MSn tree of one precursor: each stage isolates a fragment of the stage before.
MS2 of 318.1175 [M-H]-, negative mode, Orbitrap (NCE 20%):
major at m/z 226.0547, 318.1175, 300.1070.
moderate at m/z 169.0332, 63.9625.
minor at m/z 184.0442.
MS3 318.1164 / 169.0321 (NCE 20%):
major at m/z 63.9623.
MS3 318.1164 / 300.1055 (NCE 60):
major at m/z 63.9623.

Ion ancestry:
C17H20NO3S-, minus C9H11NO gives C8H9O2S-
C17H20NO3S-, minus H2O gives C17H18NO2S-
1. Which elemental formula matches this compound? C17H21NO3S
2. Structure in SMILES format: Cc1cccc(CS(=O)(=O)NCC(O)Cc2ccccc2)c1
